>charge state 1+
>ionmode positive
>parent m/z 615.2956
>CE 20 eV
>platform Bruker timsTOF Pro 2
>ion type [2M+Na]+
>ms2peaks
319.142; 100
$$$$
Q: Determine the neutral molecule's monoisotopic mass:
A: 296.1525
Q: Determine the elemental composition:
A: C18H20N2O2
Q: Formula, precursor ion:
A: C36H40N4NaO4+
Q: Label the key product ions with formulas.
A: 319.142 C18H20N2NaO2+
